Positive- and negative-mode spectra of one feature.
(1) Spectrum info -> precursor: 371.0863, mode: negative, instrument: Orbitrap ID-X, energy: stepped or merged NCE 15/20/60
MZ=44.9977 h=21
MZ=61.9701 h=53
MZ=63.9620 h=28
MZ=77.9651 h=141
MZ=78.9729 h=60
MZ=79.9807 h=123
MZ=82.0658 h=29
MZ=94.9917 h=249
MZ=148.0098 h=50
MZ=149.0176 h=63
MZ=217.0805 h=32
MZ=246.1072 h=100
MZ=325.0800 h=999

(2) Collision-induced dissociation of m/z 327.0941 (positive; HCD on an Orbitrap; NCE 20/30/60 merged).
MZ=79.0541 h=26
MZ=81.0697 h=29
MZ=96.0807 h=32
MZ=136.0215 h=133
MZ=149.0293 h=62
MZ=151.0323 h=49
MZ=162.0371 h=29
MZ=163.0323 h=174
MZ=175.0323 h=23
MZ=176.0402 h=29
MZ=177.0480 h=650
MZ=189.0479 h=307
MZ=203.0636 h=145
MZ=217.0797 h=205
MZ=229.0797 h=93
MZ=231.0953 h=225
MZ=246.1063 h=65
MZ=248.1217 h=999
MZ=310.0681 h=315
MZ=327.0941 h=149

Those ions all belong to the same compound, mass 326.0881 from 371.0863 as [M+HCOO]-; 326.0868 from 327.0941 as [M+H]+.
Formula: C13H18N4O2S2
Which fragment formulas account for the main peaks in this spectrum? from the [M+HCOO]- precursor, 325.0800 C13H17N4O2S2-; 246.1072 C13H16N3S-; 94.9917 H3N2O2S-; 79.9807 H2NO2S-; 77.9651 NO2S-
Inferred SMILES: NS(=O)(=O)NCC1CCCN(c2nc3ccccc3s2)C1
